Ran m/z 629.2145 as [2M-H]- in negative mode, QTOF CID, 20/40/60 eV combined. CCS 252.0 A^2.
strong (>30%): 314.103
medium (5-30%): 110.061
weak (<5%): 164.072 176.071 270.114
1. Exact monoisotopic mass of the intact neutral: 315.1107
2. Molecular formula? C17H17NO5
3. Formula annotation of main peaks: 314.103 C17H16NO5-, 270.114 C16H16NO3-, 164.072 C9H10NO2-, 110.061 C6H8NO-
4. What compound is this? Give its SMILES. Cc1oc(CNC(=O)C2COc3ccccc3C2)cc1C(=O)O
